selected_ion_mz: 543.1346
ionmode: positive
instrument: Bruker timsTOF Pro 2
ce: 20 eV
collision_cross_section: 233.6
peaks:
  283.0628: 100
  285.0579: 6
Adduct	[2M+Na]+
Formula	C12H12N4OS
